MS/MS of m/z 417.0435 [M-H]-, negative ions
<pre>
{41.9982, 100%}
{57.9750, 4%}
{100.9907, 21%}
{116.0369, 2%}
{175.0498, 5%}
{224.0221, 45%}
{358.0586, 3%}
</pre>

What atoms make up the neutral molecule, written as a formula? C18H15ClN4O4S. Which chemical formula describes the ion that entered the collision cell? C18H14ClN4O4S-. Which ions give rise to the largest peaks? 100.9907 C3H2ClN2-; 41.9982 CNO-. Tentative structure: COC(=O)c1ccc(NC(=S)NC(=O)c2ccc(Cn3cc(Cl)cn3)o2)cc1. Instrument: Orbitrap ID-X, MSn scans merged into one pseudo-MS2. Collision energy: stepped or merged NCE 15/20/40/60.
